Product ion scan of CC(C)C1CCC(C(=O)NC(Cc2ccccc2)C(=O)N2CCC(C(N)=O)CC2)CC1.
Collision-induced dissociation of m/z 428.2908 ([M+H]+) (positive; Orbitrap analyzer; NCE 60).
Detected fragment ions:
m=57.0696 h=8 C4H9+, m=69.0694 h=41 C5H9+, m=83.0851 h=12 C6H11+, m=84.0803 h=18 C5H10N+, m=112.0752 h=100 C6H10NO+, m=120.0803 h=85 C8H10N+, m=125.1320 h=8 C9H17+, m=129.1017 h=43 C6H13N2O+
